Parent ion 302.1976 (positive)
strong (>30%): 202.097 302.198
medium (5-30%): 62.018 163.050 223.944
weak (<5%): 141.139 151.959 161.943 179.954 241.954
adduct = [M+H]+
candidate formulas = C16H23N5O (+0.2 ppm), C16H31NS2 (+1.8 ppm), C13H24FN5O2 (-3.6 ppm), C11H23F4N5 (+4.5 ppm); 6 CHNOPSFCl formulas within 5 ppm
formula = C16H23N5O
fragments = 202.097 C11H12N3O+
smiles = CC(CNC(=O)c1ccc2cc[nH]c2n1)N1CCN(C)CC1
instrument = Orbitrap ID-X
collision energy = 20% (normalized)
